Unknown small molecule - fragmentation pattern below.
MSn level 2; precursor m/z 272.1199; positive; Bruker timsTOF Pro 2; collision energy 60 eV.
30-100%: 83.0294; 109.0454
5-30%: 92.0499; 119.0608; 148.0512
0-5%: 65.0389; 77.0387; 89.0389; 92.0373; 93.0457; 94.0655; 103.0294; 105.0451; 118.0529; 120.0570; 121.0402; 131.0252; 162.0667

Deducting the [M+H]+ adduct from the precursor gives 272.1199 - 1.0073 = 271.1126 Da.
Of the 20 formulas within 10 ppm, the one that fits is C15H14FN3O (+2.0 ppm, RDBE 10).
MS2 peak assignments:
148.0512 C7H6N3O+, loss of C8H9F
119.0608 C7H7N2+, loss of C8H8FNO
109.0454 C7H6F+, loss of C8H9N3O; fluorobenzyl
103.0294 C6H3N2+, loss of C9H12FNO
92.0373 C5H4N2+, loss of C10H11FNO
89.0389 C7H5+, loss of C8H10FN3O
77.0387 C6H5+, loss of C9H10FN3O; phenyl
Substructure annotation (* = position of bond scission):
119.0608 *c1cncnc1C1CC1
109.0454 *Cc1ccc(F)cc1
89.0389 *Cc1ccc(*)cc1
77.0387 *c1ccc(*)cc1
Structure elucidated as O=C(NCc1ccc(F)cc1)c1cncnc1C1CC1; its formula is C15H14FN3O.
